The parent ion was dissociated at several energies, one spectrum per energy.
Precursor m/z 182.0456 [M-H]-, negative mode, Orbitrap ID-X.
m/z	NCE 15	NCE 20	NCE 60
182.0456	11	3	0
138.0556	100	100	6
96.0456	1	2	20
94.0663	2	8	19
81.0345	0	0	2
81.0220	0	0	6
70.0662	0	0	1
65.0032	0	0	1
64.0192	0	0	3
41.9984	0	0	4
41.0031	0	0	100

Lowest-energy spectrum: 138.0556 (C7H8NO2-) on top. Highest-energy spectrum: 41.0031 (C2HO-) on top.
FORMULA	C8H9NO4
SMILES	Cc1cc(O)cc(=O)n1CC(=O)O
